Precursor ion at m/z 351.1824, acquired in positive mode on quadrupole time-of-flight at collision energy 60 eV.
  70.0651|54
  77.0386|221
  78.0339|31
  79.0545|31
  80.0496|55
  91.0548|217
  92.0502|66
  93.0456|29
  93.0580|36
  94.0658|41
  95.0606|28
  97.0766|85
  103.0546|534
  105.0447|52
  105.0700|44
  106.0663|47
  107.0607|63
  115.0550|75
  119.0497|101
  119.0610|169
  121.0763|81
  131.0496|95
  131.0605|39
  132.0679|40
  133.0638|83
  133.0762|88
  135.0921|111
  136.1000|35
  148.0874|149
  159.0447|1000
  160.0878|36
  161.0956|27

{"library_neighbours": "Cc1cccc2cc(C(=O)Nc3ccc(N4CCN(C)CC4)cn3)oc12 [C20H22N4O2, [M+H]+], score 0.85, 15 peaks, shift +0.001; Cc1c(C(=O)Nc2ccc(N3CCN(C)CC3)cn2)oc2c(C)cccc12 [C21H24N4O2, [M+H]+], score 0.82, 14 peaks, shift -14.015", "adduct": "[M+H]+", "formula": "C20H22N4O2", "smiles": "Cc1c(C(=O)Nc2ccc(N3CCN(C)CC3)cn2)oc2ccccc12", "name": "3-methyl-N-[5-(4-methylpiperazin-1-yl)pyridin-2-yl]-1-benzofuran-2-carboxamide"}
